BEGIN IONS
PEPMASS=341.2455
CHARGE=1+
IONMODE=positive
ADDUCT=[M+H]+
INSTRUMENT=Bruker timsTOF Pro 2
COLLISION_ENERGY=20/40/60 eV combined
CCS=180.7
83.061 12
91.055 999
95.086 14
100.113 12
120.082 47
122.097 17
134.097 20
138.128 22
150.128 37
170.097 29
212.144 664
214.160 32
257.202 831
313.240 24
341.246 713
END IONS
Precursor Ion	C19H29N6+
Diagnostic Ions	91.055 = benzyl/tropylium
Formula	C19H28N6
Rdbe	9
Smiles	CC(NC1CCCC2CN(Cc3ccccc3)CC21)c1nnnn1C
Name	2-benzyl-N-[1-(1-methyl-1H-1,2,3,4-tetrazol-5-yl)ethyl]-octahydro-1H-isoindol-4-amine
